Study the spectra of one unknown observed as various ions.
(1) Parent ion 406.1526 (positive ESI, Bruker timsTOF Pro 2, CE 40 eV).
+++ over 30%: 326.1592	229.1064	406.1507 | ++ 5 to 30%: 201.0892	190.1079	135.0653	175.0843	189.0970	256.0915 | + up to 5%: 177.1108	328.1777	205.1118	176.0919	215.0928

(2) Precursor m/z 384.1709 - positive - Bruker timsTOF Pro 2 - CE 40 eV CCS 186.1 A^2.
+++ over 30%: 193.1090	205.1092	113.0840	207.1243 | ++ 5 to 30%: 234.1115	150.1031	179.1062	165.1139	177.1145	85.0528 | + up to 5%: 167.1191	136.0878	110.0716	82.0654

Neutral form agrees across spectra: 383.1634 from 406.1526 as [M+Na]+, 383.1636 from 384.1709 as [M+H]+.
- Determine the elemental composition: C16H25N5O4S
- MS2 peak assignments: from the [M+H]+ precursor, 207.1243 C10H15N4O+, 205.1092 C10H13N4O+, 193.1090 C9H13N4O+, 165.1139 C8H13N4+, 150.1031 C8H12N3+
- Tentative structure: Cn1nccc1N1CCCC(N(CC(=O)N2CCCC2)S(C)(=O)=O)C1=O
